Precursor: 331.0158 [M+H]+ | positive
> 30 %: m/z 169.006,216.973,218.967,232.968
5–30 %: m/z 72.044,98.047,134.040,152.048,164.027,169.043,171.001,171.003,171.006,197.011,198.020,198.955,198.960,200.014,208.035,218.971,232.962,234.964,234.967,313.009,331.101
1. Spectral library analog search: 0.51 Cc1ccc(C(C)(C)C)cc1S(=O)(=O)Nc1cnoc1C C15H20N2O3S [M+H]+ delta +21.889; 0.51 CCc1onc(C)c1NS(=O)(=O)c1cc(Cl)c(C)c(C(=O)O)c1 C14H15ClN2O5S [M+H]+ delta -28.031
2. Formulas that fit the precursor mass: C12H11ClN2O5S (+2.4 ppm), C16H8FO5P (-2.5 ppm), C10H16ClO6PS (-2.6 ppm), C7H11ClF4N2O4S (+6.4 ppm), C14H5F2N4O2P (-10.0 ppm); 118 CHNOPSFCl formulas within 10 ppm
3. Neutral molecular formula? C12H11ClN2O5S
4. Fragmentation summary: 232.968 C8H6ClO4S+, 216.973 C8H6ClO3S+, 98.047 C4H6N2O+
5. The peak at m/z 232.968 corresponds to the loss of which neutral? C4H6N2O
6. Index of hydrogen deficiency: 8
7. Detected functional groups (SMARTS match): carboxylic acid, sulfonamide, benzene ring, aryl chloride
8. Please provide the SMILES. Cc1oncc1NS(=O)(=O)c1cc(Cl)c(C)c(C(=O)O)c1
9. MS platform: Bruker timsTOF Pro 2
10. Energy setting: 20 eV
11. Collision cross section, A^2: 172.9
